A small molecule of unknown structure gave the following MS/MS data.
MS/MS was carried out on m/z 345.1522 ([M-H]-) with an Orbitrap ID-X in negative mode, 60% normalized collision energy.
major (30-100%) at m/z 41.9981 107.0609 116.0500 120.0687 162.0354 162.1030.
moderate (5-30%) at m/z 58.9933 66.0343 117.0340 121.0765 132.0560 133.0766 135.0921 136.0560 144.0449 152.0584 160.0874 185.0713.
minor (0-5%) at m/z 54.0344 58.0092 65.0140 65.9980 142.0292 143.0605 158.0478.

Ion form [M-H]-; neutral M computed as 345.1522 + 1.0073 = 346.1595.
The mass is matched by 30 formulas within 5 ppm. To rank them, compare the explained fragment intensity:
C13H23FN6O2S +2.2 ppm, 98%
C18H20F2N4O -3.0 ppm, 98%
C8H18F4N10O -1.9 ppm, 86%
C14H27N4O2PS +0.7 ppm, 85%
Coverage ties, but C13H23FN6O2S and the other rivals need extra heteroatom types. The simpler C18H20F2N4O is right (-3.0 ppm; RDBE 10).
Fragment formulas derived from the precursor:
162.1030 C9H12N3-, loss of C9H7F2NO
160.0874 C9H10N3-, loss of C9H9F2NO
144.0449 C9H6NO-, loss of C9H13F2N3
136.0560 C8H7FN-, loss of C10H12FN3O
121.0765 C7H9N2-, loss of C11H10F2N2O
120.0687 C7H8N2-, loss of C11H11F2N2O
116.0500 C8H6N-, loss of C10H13F2N3O
107.0609 C6H7N2-, loss of C12H12F2N2O
41.9981 CNO-, loss of C17H19F2N3; cyanate
Suggested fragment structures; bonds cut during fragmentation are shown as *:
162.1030 *N1CCn2nc(C3CC3)cc2C1
160.0874 *N1CCn2nc(C3CC3)cc2C1
107.0609 *c1cc(C2CC2)nn1*
Best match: O=C(NC(c1ccccc1)C(F)F)N1CCn2nc(C3CC3)cc2C1 [C18H20F2N4O]
The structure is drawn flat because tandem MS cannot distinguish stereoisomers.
